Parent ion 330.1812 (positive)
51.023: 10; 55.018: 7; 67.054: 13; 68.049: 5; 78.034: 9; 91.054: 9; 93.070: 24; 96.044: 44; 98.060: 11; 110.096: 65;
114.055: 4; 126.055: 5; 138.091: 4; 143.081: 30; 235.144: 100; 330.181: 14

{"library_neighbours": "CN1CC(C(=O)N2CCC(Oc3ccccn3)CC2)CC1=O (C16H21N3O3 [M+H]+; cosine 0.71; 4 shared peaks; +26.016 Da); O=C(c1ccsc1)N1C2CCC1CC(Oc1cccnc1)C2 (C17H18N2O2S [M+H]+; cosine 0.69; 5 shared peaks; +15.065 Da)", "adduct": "[M+H]+", "neutral_mass": "329.1739", "formula": "C18H23N3O3", "fragments": "235.144 C13H19N2O2+, 143.081 C6H11N2O2+, 110.096 C7H12N+, 96.044 C5H6NO+, 93.070 C7H9+", "groups": "amide, lactam, pyridine, piperidine, pyrrolidine", "smiles": "C12CCC(CC(Oc3ccccn3)C1)N2C(=O)C1CCC(=O)NC1", "instrument": "Orbitrap ID-X, MSn scans merged into one pseudo-MS2", "collision_energy": "merged NCE 20/30/40/60"}
